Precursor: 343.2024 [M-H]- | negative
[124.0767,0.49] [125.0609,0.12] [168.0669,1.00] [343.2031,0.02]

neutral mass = 344.2100
candidate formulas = C17H32ClF3O (+0.9 ppm), C20H28N2O3 (-0.9 ppm), C12H30ClFN6O2 (-1.8 ppm), C10H29FN8O2S (-6.2 ppm), C16H32N4S2 (+8.2 ppm); 26 CHNOPSFCl formulas within 10 ppm
formula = C20H28N2O3
fragments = 168.0669 C8H10NO3-, 125.0609 C7H9O2-, 124.0767 C7H10NO-
groups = carboxylic acid; urea; benzene ring; pyrrolidine
smiles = CCc1ccc(C2CCN(C(=O)NC3CCC(C(=O)O)CC3)C2)cc1
name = 4-{[3-(4-ethylphenyl)pyrrolidine-1-carbonyl]amino}cyclohexane-1-carboxylic acid
instrument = Bruker timsTOF Pro 2
collision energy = 40 eV
ccs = 215.1
